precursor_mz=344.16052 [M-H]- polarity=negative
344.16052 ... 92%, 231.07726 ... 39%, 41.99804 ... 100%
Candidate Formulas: C13H23F4N3O3 (+0.7 ppm), C19H24FN3S (+0.9 ppm), C15H27ClF3NO2 (-1.3 ppm), C18H23N3O4 (-3.1 ppm), C9H25FN7O4P (-3.4 ppm); 21 CHNOPSFCl formulas within 5 ppm
Formula: C18H23N3O4
Rdbe: 9
Smiles: C1CN(C(=O)CN2C(=O)NC(CC)(CC)C2=O)Cc2cc(O)ccc21
Instrument: Orbitrap ID-X
Collision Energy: NCE 30%
